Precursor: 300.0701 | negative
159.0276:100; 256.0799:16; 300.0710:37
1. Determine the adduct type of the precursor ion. [M-H]-
2. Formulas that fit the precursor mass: C16H15NO3S (+0.4 ppm), C10H21Cl2N3OS (-2.9 ppm), C9H15F3N3O3P (-9.8 ppm), C8H16FN3O6S (+9.9 ppm); 46 CHNOPSFCl formulas within 10 ppm
3. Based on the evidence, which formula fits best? C16H15NO3S
4. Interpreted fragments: 256.0799 C15H14NOS-, 159.0276 C10H7S-
5. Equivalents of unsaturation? 10
6. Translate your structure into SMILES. O=C(O)C1CCN(C(=O)c2ccc(-c3ccccc3)s2)C1
7. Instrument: Bruker timsTOF Pro 2
8. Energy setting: 20 eV
9. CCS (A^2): 189.6
